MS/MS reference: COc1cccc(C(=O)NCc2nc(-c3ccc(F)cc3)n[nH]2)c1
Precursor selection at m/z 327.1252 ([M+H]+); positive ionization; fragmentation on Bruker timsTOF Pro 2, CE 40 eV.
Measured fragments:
Strong: 107.0501 135.0448 | Medium: 77.0395 92.0269 122.0405 176.0626 | Weak: 79.0560
CCS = 180.6
